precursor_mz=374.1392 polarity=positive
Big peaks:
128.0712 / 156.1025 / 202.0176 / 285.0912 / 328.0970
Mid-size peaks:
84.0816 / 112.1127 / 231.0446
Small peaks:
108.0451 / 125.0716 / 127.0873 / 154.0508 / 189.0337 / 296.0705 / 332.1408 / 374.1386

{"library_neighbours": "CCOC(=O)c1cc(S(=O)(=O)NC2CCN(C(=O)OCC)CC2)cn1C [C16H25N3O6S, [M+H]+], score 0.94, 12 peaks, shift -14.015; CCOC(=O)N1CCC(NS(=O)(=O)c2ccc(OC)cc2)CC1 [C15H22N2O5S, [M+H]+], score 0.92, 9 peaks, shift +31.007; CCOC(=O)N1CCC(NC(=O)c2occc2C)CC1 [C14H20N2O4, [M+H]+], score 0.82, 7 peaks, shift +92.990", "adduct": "[M+H]+", "formula": "C15H23N3O6S", "neutral_losses": "C2H6O (ethanol) to 328.0970", "groups": "ester; methoxy; sulfonamide; carbamate; piperidine", "smiles": "n1(C)cc(S(=O)(=O)NC2CCN(C(=O)OCC)CC2)cc1C(=O)OC", "instrument": "Bruker timsTOF Pro 2", "collision_energy": "20 eV", "ccs": "183.9"}
